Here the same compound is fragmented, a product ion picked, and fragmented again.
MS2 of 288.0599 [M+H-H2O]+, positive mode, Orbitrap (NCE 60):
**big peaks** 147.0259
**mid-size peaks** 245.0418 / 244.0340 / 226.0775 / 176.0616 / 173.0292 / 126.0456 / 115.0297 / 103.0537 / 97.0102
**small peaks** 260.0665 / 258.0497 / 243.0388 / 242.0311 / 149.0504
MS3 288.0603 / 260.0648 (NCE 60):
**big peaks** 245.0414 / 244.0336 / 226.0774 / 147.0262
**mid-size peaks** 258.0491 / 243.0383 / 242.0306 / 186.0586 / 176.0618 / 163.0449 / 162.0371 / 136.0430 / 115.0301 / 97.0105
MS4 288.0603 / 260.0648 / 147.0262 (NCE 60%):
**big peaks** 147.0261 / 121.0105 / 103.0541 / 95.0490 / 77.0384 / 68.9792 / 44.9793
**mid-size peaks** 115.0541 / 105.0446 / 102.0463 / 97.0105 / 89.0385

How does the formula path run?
C14H11FN3OS+, minus CO gives C13H11FN3S+, minus C4H4FN3 gives C9H7S+
FORMULA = C14H12FN3O2S
SMILES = OC(CNc1ncc(F)cn1)(c1ccoc1)c1cccs1
